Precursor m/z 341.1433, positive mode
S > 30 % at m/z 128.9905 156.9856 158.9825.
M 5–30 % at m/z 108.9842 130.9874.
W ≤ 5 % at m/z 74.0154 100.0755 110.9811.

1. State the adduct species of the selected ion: [M+H]+
2. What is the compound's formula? C17H22ClFN2O2
3. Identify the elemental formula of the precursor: C17H23ClFN2O2+
4. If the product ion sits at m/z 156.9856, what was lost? C10H20N2O
5. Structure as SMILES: C1COCCN1CC1CCN(C(=O)c2cc(Cl)ccc2F)CC1
6. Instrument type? Bruker timsTOF Pro 2
7. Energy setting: 60 eV
8. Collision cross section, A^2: 176.1
